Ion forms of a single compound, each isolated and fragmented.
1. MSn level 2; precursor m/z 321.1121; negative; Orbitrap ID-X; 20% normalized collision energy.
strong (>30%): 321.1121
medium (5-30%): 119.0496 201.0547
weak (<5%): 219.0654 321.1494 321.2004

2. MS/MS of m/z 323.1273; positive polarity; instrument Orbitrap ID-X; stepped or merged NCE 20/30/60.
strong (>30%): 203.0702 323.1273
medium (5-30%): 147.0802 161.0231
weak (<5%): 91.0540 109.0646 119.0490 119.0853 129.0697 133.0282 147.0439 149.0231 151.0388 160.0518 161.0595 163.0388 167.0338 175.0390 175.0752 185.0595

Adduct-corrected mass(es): 322.1194 from 321.1121 as [M-H]-, 322.1200 from 323.1273 as [M+H]+.
formula	C20H18O4
fragments	from the [M+H]+ precursor, 203.0702 C12H11O3+, 185.0595 C12H9O2+, 161.0595 C10H9O2+, 161.0231 C9H5O3+, 147.0802 C10H11O+
class	Phenylpropanoids and polyketides / Linear 1,3-diarylpropanoids
smiles	CC1(C)C=Cc2c(ccc(C(=O)C=Cc3ccc(O)cc3)c2O)O1
name	Isobavachromene
